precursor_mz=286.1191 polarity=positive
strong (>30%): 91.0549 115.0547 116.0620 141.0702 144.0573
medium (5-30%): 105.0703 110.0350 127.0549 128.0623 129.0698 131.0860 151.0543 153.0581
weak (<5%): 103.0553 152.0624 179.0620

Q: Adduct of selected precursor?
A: [M+H]+
Q: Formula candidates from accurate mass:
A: C10H18F3N3OS (-1.6 ppm), C15H15N3O3 (+1.7 ppm), C12H16FN3O4 (-2.3 ppm), C13H17F2N3S (+2.5 ppm), C10H21F2N3S2 (-9.4 ppm); 28 CHNOPSFCl formulas within 10 ppm
Q: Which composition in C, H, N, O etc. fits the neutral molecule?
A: C15H15N3O3
Q: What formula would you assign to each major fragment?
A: 141.0702 C11H9+, 116.0620 C9H8+, 115.0547 C9H7+, 110.0350 C4H4N3O+, 91.0549 C7H7+
Q: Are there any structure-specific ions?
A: 91.0549 = benzyl/tropylium
Q: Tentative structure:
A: Cc1cccc(C2CC2C(=O)Nc2cc(C(=O)O)[nH]n2)c1
Q: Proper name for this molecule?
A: rac-3-[(1R,2R)-2-(3-methylphenyl)cyclopropaneamido]-1H-pyrazole-5-carboxylic acid
Q: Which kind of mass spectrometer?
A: Bruker timsTOF Pro 2
Q: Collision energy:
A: 60 eV
Q: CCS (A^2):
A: 175.8
